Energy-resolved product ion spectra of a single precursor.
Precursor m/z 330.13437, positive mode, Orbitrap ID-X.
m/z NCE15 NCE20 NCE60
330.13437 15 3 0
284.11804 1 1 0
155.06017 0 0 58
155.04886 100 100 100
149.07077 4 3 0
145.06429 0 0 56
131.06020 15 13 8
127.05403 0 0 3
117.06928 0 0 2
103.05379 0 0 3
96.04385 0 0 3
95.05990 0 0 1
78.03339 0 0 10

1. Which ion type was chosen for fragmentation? [M+H]+
2. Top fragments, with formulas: 155.04886 C11H7O+
3. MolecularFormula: C19H15N5O
4. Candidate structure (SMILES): O=C(NCc1cn(-c2cccnc2)nn1)c1cccc2ccccc12
